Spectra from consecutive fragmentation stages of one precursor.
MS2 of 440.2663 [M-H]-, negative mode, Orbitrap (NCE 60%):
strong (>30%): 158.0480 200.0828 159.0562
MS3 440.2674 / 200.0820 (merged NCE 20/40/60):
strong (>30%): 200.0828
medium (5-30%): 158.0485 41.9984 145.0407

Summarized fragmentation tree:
C24H34N5O3-, minus C13H24N2O2 gives C11H10N3O-
{"formula": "C24H35N5O3", "smiles": "CC(C)CN(C(=O)C1CN(Cc2nc3ccccc3c(=O)[nH]2)CCO1)C1CCN(C)CC1"}
